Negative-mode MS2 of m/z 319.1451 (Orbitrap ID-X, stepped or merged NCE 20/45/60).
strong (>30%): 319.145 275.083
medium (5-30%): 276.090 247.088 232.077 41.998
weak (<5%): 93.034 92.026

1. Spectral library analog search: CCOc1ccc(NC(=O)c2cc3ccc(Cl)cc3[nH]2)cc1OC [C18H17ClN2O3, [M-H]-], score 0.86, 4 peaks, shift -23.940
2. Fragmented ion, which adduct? [M-H]-
3. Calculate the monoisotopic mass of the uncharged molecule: 320.1525
4. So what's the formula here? C20H20N2O2
5. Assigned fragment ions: 276.090 C17H12N2O2-; 275.083 C17H11N2O2-; 247.088 C16H11N2O-; 232.077 C16H10NO-; 41.998 CNO-
6. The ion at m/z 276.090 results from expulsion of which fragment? C3H7
7. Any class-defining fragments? 41.998 = cyanate
8. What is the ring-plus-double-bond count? 12
9. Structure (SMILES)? Cc1ccc2c(NC(=O)c3ccc(OC(C)C)cc3)cccc2n1
